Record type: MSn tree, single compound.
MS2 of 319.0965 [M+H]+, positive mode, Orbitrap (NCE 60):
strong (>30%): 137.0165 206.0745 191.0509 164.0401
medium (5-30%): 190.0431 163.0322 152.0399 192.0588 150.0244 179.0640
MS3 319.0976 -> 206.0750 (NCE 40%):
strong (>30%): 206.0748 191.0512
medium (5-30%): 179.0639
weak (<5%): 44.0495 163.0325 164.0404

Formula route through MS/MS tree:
C13H15N6O2S+ -(C3H3N3O2)-> C10H12N3S+
FORMULA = C13H14N6O2S
SMILES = n1(CCNc2ncnc3sc(CC)cc23)cc(C(=O)O)nn1
